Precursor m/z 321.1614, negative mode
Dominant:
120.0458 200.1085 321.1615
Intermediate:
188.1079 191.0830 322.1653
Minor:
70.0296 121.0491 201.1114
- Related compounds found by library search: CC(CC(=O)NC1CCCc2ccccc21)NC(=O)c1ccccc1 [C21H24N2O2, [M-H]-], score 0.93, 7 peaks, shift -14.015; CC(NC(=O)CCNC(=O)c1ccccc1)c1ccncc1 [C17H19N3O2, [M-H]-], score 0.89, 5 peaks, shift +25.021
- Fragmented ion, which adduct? [M-H]-
- Neutral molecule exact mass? 322.1681
- Elemental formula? C20H22N2O2
- Top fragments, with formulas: 200.1085 C13H14NO-; 188.1079 C12H14NO-; 120.0458 C7H6NO-
- What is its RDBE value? 11
- Enter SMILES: O=C(CCNC(=O)c1ccccc1)NC1CCCc2ccccc21
- What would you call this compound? 3-(phenylformamido)-N-(1,2,3,4-tetrahydronaphthalen-1-yl)propanamide
- Instrument: Bruker timsTOF Pro 2
- Which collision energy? stepped 20/40/60 eV
- Collision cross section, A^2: 178.2
